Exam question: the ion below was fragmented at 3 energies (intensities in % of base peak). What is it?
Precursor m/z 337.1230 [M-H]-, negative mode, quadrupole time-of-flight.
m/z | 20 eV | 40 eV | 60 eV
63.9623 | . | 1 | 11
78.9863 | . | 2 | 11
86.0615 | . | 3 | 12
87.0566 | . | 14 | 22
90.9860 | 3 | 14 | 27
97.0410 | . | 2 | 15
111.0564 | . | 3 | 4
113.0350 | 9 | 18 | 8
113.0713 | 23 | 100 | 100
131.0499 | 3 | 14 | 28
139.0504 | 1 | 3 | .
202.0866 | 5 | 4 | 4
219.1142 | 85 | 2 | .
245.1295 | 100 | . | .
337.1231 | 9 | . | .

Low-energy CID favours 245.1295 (C14H17N2O2-), whereas high-energy CID favours 113.0713 (C5H9N2O-).
Can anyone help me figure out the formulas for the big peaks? 245.1295 C14H17N2O2-, 219.1142 C12H15N2O2-, 131.0499 C9H7O-, 113.0713 C5H9N2O-, 113.0350 C4H5N2O2-, 97.0410 C4H5N2O-, 90.9860 C2H3O2S-, 87.0566 C3H7N2O-
Formula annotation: C16H22N2O4S
Suggested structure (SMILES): Cc1ccc(CC(=O)NC(C)C(=O)N2CCS(=O)(=O)CC2)cc1
